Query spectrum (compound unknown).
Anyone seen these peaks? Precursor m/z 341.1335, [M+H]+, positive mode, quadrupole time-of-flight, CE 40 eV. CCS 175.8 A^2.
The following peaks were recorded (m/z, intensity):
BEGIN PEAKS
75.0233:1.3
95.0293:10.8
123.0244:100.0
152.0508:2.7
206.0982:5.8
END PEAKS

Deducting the [M+H]+ adduct from the precursor gives 341.1335 - 1.0073 = 340.1262 Da.
Accurate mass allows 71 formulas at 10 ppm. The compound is C16H21FN2O3S (+1.6 ppm, 7 rings plus double bonds).
Main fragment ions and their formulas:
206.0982 C12H13FNO+, loss of C4H9NO2S
123.0244 C7H4FO+, loss of C9H18N2O2S
95.0293 C6H4F+, loss of C10H18N2O3S
Interpreted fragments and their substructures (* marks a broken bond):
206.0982 *C1CCN(C(=O)c2ccc(F)cc2)CC1
123.0244 *C(=O)c1ccc(F)cc1
95.0293 *c1ccc(F)cc1
Identified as O=C(c1ccc(F)cc1)N1CCC(N2CCS(=O)(=O)CC2)CC1 (molecular formula C16H21FN2O3S).
